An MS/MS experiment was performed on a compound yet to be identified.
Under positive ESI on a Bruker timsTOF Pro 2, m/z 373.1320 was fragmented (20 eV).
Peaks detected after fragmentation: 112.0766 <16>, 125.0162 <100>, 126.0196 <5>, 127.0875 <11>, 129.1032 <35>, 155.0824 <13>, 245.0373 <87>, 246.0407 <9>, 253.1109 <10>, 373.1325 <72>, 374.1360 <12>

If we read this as [M+H]+, the neutral should be 373.1320 - 1.0073 = 372.1247 Da.
Mass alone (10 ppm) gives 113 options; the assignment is C20H21ClN2O3, error +1.8 ppm, RDBE 11.
Peak-by-peak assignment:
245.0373 C14H10ClO2+, loss of C6H12N2O
155.0824 C7H11N2O2+, loss of C13H11ClO
129.1032 C6H13N2O+, loss of C14H9ClO2
127.0875 C6H11N2O+, loss of C14H11ClO2
125.0162 C7H6Cl+, loss of C13H16N2O3; chlorobenzyl
112.0766 C6H10NO+, loss of C14H12ClNO2
This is 1-{2-[(2-chlorophenyl)methoxy]benzoyl}piperidine-4-carboxamide (C20H21ClN2O3): NC(=O)C1CCN(C(=O)c2ccccc2OCc2ccccc2Cl)CC1
